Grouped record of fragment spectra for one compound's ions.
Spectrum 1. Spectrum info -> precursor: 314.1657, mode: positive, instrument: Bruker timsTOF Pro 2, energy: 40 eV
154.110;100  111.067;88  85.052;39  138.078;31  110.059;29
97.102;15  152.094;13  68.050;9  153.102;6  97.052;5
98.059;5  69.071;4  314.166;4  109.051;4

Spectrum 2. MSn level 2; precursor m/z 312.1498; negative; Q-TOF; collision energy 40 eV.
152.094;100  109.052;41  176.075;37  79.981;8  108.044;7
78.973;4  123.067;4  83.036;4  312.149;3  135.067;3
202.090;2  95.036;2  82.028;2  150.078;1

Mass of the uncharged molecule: 313.1584 from 314.1657 as [M+H]+; 313.1571 from 312.1498 as [M-H]-.
Formula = C13H23N5O2S
Fragments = from the [M-H]- precursor, 176.075 C7H14NO2S-, 152.094 C6H10N5-, 109.052 C4H5N4-, 79.981 H2NO2S-, 78.973 HNO2S-
Name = 1-cyclohexylmethanesulfonyl-4-(1H-1,2,4-triazol-3-yl)piperazine
Smiles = N1(S(=O)(=O)CC2CCCCC2)CCN(c2nc[nH]n2)CC1
